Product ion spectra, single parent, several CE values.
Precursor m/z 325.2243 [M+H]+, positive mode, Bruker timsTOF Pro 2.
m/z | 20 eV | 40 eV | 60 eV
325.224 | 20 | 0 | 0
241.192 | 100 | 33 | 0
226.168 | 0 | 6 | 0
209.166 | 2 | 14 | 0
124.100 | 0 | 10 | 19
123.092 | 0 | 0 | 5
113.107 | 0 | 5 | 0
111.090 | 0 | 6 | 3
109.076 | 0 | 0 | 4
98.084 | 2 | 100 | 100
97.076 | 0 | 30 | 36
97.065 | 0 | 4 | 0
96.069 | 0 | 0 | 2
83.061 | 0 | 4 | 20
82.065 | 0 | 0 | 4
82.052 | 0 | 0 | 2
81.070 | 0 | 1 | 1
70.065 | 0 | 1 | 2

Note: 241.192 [C13H25N2O2+] is the top peak at low CE, replaced by 98.084 [C5H10N2+] once the energy is high.
Formula:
C16H28N4O3
Can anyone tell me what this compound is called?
4-[2-methoxy-2-(oxan-4-yl)ethyl]-1-methyl-2-(3-methyl-1,2,4-oxadiazol-5-yl)piperazine
Report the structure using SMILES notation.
COC(CN1CCN(C)C(c2nc(C)no2)C1)C1CCOCC1
